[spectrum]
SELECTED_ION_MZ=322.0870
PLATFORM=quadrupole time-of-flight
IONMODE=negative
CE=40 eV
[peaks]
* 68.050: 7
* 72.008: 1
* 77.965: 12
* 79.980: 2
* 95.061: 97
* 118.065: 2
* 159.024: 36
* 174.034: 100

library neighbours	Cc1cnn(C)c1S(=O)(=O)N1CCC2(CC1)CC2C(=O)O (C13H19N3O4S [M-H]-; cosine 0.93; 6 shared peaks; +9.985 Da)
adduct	[M-H]-
candidate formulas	C8H16F3N3O7 (+0.7 ppm), C14H17N3O4S (+0.9 ppm), C13H15FN5O2P (-1.4 ppm), C19H14FNO3 (-4.6 ppm); 64 CHNOPSFCl formulas within 10 ppm
formula	C14H17N3O4S
fragments	174.034 C5H8N3O2S-; 159.024 C5H7N2O2S-; 95.061 C5H7N2-; 77.965 NO2S-
smiles	O=S(=O)(NC(Cc1ccccc1)C(=O)O)c1c(C)cnn1C
